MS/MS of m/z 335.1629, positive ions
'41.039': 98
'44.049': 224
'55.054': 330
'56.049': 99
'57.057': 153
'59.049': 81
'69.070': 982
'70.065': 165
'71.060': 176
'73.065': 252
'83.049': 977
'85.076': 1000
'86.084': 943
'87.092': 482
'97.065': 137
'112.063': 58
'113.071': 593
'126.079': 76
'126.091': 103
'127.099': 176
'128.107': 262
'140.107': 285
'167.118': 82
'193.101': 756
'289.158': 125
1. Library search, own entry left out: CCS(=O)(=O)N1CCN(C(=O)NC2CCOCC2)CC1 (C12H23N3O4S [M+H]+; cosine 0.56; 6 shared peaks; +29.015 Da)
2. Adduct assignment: [M+H]+
3. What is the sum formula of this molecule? C14H26N2O5S
4. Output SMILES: CCCS(=O)(=O)N1CCN(C(=O)CC(C)(C)CC(=O)O)CC1
5. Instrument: Orbitrap ID-X
6. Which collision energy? NCE 60%
